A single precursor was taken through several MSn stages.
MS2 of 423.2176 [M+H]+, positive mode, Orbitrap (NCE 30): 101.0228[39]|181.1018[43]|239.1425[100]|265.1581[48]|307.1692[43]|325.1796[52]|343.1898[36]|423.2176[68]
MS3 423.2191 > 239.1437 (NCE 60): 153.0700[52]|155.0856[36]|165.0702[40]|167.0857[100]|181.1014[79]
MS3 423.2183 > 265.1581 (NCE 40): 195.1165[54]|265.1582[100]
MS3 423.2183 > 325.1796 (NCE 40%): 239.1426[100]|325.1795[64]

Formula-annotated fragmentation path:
C23H32FO6+ -(C9H12O4)-> C14H20FO2+
C23H32FO6+ -(C4H11FO5)-> C19H21O+
C23H32FO6+ -(C2H7FO3)-> C21H25O3+
formula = C23H31FO6
class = Pregnane steroids
smiles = CC(=O)OCC(=O)C1(O)CCC2C3CCC4=CC(=O)CCC4(C)C3(F)C(O)CC21C
name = Fludrocortisone acetate
